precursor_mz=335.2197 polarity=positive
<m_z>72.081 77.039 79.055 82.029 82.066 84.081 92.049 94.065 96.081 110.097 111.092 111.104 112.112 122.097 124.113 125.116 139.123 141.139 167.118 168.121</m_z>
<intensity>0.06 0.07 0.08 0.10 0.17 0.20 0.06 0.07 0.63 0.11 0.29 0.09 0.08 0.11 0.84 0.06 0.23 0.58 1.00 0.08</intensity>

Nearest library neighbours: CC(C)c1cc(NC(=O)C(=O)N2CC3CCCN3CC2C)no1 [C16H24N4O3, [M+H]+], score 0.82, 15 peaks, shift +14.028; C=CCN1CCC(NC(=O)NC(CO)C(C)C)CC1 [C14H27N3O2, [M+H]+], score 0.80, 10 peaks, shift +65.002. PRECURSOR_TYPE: [M+H]+. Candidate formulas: C16H26N6O2 (+2.1 ppm), C21H28F2O (+4.8 ppm), C15H30N2O6 (+6.1 ppm), C13H27F5N4 (-9.5 ppm); 23 CHNOPSFCl formulas within 10 ppm. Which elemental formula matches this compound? C16H26N6O2. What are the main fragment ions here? 167.118 C9H15N2O+, 124.113 C8H14N+, 96.081 C6H10N+. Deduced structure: CC1CN2CCCC2CN1C(=O)CC1(n2cnnn2)CCOCC1. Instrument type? Bruker timsTOF Pro 2. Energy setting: 60 eV. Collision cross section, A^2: 174.0.
